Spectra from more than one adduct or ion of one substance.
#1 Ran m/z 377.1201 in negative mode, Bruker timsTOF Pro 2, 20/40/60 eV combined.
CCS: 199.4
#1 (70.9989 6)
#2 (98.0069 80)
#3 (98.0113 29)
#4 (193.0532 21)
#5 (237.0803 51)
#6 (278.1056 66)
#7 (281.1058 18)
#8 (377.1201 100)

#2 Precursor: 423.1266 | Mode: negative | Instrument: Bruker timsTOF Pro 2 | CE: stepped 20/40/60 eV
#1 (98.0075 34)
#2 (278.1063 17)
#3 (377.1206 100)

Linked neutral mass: 378.1274 from 377.1201 as [M-H]-, 378.1284 from 423.1266 as [M+HCOO]-
Which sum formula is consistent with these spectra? C18H23ClN4OS
Fragment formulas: from the [M+HCOO]- precursor, 377.1206 C18H22ClN4OS-, 278.1063 C14H17ClN3O-, 98.0075 C4H4NS-
Q: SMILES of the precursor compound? Cc1csc(C(C)(C)NC(=O)NC2CCN(c3ccc(Cl)cc3)C2)n1
